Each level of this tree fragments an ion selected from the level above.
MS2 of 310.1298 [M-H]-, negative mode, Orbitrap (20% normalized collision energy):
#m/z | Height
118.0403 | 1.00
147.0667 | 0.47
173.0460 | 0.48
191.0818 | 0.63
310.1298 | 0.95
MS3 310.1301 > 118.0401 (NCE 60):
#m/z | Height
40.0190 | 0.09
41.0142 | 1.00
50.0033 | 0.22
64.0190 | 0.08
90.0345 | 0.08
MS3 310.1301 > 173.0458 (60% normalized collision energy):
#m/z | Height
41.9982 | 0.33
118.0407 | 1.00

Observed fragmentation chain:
C16H16N5O2- -(C10H12N2O2)-> C6H4N3-
C16H16N5O2- -(C8H11NO)-> C8H5N4O-
FORMULA	C16H17N5O2
SMILES	COc1ccc(CNC(=O)NCc2nnc3ccccn23)cc1
